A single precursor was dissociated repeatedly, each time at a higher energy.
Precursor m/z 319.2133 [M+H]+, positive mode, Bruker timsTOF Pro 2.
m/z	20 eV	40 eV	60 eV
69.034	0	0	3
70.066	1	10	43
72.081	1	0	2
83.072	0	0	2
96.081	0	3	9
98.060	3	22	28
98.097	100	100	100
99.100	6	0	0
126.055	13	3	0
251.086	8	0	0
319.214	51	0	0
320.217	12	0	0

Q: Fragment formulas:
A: 98.097 C6H12N+, 98.060 C5H8NO+, 70.066 C4H8N+
Q: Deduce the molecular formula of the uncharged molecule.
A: C17H26N4O2
Q: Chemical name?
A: 1-(4-cyclopropyl-1,3-oxazole-5-carbonyl)-4-(1-methylpiperidin-3-yl)piperazine
Q: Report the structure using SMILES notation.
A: C1CC(N2CCN(C(=O)c3ocnc3C3CC3)CC2)CN(C)C1
